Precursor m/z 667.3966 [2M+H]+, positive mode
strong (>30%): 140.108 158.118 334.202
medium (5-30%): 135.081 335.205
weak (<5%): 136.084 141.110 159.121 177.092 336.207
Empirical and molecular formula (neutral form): C19H27NO4
Write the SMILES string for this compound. COc1cccc(C(C)CC(=O)N2CCCCC2CCC(=O)O)c1
Instrument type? Bruker timsTOF Pro 2
Energy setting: 20/40/60 eV combined
Collision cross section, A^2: 246.9
